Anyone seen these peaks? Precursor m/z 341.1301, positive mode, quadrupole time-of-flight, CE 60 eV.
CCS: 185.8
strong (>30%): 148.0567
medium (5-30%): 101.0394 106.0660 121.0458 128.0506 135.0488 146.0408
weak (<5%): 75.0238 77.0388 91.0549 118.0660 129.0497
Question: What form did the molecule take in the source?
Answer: [M+H]+
Question: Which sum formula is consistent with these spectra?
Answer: C19H17FN2O3
Question: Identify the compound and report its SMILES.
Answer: O=C(Cc1c[nH]c2ccc(F)cc12)Nc1ccc(CCC(=O)O)cc1
